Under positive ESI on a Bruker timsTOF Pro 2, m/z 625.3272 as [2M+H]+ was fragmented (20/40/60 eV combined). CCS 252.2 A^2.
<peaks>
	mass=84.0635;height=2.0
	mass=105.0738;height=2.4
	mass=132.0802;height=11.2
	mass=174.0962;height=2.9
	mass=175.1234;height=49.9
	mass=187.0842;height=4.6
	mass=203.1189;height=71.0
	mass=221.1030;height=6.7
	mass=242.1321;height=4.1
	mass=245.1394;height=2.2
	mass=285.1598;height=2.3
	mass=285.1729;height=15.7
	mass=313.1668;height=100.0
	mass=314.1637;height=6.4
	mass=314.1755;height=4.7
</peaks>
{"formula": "C17H20N4O2", "fragments": "313.1668 C17H21N4O2+; 285.1729 C16H21N4O+; 221.1030 C10H13N4O2+; 203.1189 C12H15N2O+; 175.1234 C11H15N2+; 132.0802 C9H10N+", "smiles": "Cc1ccccc1C1C(=O)NCCN1Cc1noc(C2CC2)n1"}
